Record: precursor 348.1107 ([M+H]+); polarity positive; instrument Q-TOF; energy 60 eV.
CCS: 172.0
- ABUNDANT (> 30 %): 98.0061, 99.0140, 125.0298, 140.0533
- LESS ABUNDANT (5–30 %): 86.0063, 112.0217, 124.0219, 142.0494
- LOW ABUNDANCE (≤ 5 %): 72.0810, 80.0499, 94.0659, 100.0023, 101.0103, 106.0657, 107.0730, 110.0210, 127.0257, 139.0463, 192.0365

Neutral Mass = 347.1028
Fragments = 140.0533 C7H10NS+, 124.0219 C6H6NS+, 112.0217 C5H6NS+, 86.0063 C3H4NS+
Formula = C13H16F3N5OS
Name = 1-[2-(1,3-thiazol-2-yl)butan-2-yl]-3-[1-(2,2,2-trifluoroethyl)-1H-pyrazol-4-yl]urea
Smiles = CCC(C)(NC(=O)Nc1cnn(CC(F)(F)F)c1)c1nccs1
